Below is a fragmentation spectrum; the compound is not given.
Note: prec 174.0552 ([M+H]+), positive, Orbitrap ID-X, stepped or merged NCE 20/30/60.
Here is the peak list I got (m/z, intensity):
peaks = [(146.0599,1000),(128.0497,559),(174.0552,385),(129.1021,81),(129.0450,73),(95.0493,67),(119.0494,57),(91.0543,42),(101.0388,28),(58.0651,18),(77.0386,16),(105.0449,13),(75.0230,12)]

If [M+H]+ is correct, the neutral compound is 174.0552 - 1.0073 = 173.0479 Da.
Q: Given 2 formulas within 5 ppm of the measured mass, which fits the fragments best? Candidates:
C10H7NO2 +1.4 ppm, 91%
C5H10F3NS -3.9 ppm, 1%
m/z 146.0599 fits C9H8NO+ from C10H7NO2 but has no sub-formula in C5H10F3NS.
C10H7NO2 explains the most fragment signal, so it is taken as the formula (+1.4 ppm, 8 rings plus double bonds).
Peak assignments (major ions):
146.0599 C9H8NO+, loss of carbon monoxide (CO)
128.0497 C9H6N+, loss of formic acid (or H2O + CO) (CH2O2)
Substructure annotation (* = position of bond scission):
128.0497 *c1ccc2ccccc2n1
Identified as Quinoline-2-carboxylic acid (C10H7NO2); SMILES: O=C(O)c1ccc2ccccc2n1
What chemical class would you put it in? Quinoline carboxylic acids
